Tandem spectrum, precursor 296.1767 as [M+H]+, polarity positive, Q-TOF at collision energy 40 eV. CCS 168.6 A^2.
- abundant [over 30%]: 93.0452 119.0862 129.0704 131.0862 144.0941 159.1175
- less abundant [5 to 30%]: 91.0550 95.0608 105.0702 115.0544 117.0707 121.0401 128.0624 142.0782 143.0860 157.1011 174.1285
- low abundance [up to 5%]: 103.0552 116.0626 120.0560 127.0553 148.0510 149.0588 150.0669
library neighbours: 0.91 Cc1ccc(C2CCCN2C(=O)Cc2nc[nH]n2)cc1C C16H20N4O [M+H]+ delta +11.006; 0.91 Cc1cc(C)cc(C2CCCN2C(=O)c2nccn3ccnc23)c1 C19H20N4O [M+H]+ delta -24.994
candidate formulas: C17H26ClNO (-2.9 ppm), C18H21N3O (+3.3 ppm), C13H21F4N3 (+7.7 ppm); 14 CHNOPSFCl formulas within 10 ppm
formula: C18H21N3O
precursor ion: C18H22N3O+
smiles: Cc1ccc(C2CCCN2C(=O)c2nccnc2C)cc1C
